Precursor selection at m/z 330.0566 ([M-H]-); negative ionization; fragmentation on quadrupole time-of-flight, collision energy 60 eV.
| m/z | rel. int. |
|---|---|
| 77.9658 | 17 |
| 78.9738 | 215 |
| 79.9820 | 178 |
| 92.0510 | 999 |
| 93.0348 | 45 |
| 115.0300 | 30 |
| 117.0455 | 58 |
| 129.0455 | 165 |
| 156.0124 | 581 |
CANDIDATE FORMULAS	C11H12F2N5O3P (-2.1 ppm), C15H13N3O4S (+3.6 ppm), C10H13F4N3O3S (+7.6 ppm); 79 CHNOPSFCl formulas within 10 ppm
FORMULA	C15H13N3O4S
FRAGMENTS	156.0124 C6H6NO2S-; 129.0455 C8H5N2-; 117.0455 C7H5N2-; 115.0300 C7H3N2-; 79.9820 H2NO2S-; 78.9738 HNO2S-
SMILES	c12ccc(C(=O)O)cc1nc(CNS(=O)(=O)c1ccccc1)[nH]2
NAME	2-(benzenesulfonamidomethyl)-1H-1,3-benzodiazole-5-carboxylic acid
